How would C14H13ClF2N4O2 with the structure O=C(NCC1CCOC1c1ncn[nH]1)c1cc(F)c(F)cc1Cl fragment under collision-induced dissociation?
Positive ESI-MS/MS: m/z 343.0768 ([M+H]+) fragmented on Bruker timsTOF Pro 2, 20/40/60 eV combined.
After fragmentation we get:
```
	122.072	42
	124.087	8 [C6H10N3+]
	134.072	11
	140.082	38 [C6H10N3O+]
	146.981	20 [C6H2ClF2+]
	152.082	32 [C7H10N3O+]
	174.976	91 [C7H2ClF2O+]
	343.078	100 [C14H14ClF2N4O2+]
```
